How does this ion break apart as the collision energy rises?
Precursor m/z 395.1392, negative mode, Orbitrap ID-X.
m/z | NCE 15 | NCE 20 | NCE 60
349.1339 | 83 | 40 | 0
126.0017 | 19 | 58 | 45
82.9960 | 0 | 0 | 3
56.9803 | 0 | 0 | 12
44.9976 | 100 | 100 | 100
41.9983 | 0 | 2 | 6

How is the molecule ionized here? [M+HCOO]-. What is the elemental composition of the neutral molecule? C16H22N4O3S. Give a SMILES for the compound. CN1CCC(N2CCC(NC(=O)c3ccc(C(N)=O)s3)CC2)C1=O.
